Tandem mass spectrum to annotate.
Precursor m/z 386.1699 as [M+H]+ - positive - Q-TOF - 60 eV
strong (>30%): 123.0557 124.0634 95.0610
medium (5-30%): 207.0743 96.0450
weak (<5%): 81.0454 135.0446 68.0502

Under [M+H]+, neutral M equals 386.1699 - 1.0073 = 385.1626 Da.
10 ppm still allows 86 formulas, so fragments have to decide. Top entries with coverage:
C14H24N7O4P -0.3 ppm, 100%
C15H24ClN7O3 -0.8 ppm, 100%
C20H23N3O5 -3.0 ppm, 100%
C18H22F3N3O3 +3.4 ppm, 100%
C16H19N9O3 +4.0 ppm, 100%
Fragment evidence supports C18H22F3N3O3 and C20H23N3O5 equally; accepted formula C18H22F3N3O3 at +3.4 ppm with RDBE 8.
Fragment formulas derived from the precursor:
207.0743 C8H10F3N2O+, loss of C10H13NO2
124.0634 C6H8N2O+, loss of C12H15F3NO2
123.0557 C6H7N2O+, loss of C12H16F3NO2
Fragmentation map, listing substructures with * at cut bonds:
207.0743 *Cc1c(C)nn(C)c1OCC(F)(F)F
Compound: CCN(Cc1ccc2c(c1)OCO2)Cc1c(C)nn(C)c1OCC(F)(F)F; Formula: C18H22F3N3O3
